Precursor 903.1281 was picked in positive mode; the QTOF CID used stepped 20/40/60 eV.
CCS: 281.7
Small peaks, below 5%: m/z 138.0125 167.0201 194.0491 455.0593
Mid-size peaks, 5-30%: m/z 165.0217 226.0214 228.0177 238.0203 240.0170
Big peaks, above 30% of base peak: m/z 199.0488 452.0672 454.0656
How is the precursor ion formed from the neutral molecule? [2M+H]+. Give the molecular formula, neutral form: C18H13ClF3N7S. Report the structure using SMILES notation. Cn1c(SCc2nnnn2-c2ccc(C(F)(F)F)cc2)nnc1-c1ccccc1Cl.
